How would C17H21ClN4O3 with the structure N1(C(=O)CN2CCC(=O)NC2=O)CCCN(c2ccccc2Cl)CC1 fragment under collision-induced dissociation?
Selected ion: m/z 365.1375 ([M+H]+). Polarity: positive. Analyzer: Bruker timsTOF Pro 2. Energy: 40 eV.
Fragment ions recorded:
[
84.045	0.35 [C4H6NO+]
127.051	1.00 [C5H7N2O2+]
140.027	0.04 [C7H7ClN+]
154.042	0.11 [C8H9ClN+]
155.045	0.07 [C6H7N2O3+]
168.058	0.10 [C9H11ClN+]
183.068	0.11 [C9H12ClN2+]
211.100	0.45 [C11H16ClN2+]
]
CCS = 178.7
